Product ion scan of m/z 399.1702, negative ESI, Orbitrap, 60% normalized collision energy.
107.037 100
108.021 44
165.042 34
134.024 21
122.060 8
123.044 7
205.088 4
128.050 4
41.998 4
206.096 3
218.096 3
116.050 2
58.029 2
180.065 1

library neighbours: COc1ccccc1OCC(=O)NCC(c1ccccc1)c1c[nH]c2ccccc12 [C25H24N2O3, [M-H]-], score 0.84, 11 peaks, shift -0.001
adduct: [M-H]-
candidate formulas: C12H29ClN8O3S (+0.7 ppm), C19H35Cl2FOS (+1.3 ppm), C25H24N2O3 (-3.0 ppm), C21H20N8O (+3.7 ppm); 54 CHNOPSFCl formulas within 5 ppm
formula: C25H24N2O3
fragments: 165.042 C8H7NO3-, 134.024 C7H4NO2-, 123.044 C7H7O2-, 122.060 C7H8NO-, 108.021 C6H4O2-
diagnostic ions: 41.998 = cyanate
smiles: O(C)c1ccc(OCC(=O)NCC(c2ccccc2)c2c[nH]c3ccccc23)cc1
